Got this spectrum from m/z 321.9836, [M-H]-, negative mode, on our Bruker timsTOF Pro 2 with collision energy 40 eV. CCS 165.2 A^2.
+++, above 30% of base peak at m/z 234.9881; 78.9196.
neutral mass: 322.9906
formula: C12H10BrN3O3
groups: amide; benzene ring; pyrimidine; aryl bromide
smiles: Cn1cc(C(=O)Nc2cccc(Br)c2)c(=O)[nH]c1=O
